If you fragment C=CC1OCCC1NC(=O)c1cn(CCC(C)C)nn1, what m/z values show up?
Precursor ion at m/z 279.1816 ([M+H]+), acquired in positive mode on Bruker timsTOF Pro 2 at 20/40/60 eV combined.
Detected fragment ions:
M/Z & Rel. Int. \\
71.0858 & 215 \\
79.0546 & 213 \\
96.0814 & 421 \\
97.0654 & 469 \\
166.0984 & 332 \\
205.1703 & 354 \\
233.1653 & 231 \\
279.1819 & 999 \\
Ion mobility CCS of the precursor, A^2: 170.9
